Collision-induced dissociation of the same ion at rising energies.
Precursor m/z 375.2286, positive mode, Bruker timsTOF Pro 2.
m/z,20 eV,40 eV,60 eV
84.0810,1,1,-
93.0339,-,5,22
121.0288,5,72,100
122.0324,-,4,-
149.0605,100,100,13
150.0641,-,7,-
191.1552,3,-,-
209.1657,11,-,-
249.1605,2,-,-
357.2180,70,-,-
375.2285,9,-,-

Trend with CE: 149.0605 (C9H9O2+) dominant early, 121.0288 (C7H5O2+) dominant late.
adduct: [M+H]+
fragments: 357.2180 C21H29N2O3+; 209.1657 C12H21N2O+; 149.0605 C9H9O2+; 121.0288 C7H5O2+; 93.0339 C6H5O+
formula: C21H30N2O4
smiles: O=C(c1ccc(OCC)cc1)N1CCC(NC(=O)CC2(O)CCCC2)CC1
name: N-[1-(4-ethoxybenzoyl)piperidin-4-yl]-2-(1-hydroxycyclopentyl)acetamide
